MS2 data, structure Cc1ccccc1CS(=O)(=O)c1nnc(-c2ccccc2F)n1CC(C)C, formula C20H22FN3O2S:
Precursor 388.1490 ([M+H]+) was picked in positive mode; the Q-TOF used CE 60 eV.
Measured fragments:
strong (>30%): 105.070 122.041
medium (5-30%): 77.040 79.055 102.035 103.055 176.063
weak (<5%): 121.045 130.041 164.063 268.125
